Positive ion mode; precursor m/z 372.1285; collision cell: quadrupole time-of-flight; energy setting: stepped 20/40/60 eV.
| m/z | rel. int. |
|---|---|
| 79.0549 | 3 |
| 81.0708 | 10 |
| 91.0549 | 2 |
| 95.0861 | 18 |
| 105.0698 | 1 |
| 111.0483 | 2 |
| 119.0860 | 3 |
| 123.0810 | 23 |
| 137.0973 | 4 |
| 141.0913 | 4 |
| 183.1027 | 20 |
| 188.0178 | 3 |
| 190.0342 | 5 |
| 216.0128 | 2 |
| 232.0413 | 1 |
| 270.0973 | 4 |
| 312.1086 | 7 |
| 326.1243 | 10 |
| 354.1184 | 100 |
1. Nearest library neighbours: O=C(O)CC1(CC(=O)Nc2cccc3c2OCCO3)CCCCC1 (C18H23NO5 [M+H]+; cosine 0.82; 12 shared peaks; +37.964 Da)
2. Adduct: [M+H]+
3. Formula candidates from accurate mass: C19H24Cl2FNO (-1.8 ppm), C12H23ClF5N3S (-2.5 ppm), C17H22FNO5S (+2.6 ppm), C13H22FNO10 (-4.2 ppm), C10H23ClN7O4P (-6.9 ppm); 98 CHNOPSFCl formulas within 10 ppm
4. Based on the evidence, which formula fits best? C17H22FNO5S
5. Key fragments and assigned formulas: 354.1184 C17H21FNO4S+, 326.1243 C16H21FNO3S+, 95.0861 C7H11+
6. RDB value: 7
7. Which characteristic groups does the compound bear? carboxylic acid, amide, sulfone, benzene ring, aryl fluoride
8. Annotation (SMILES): C1CCCC(CC(=O)O)(CC(=O)Nc2cc(S(C)(=O)=O)ccc2F)C1
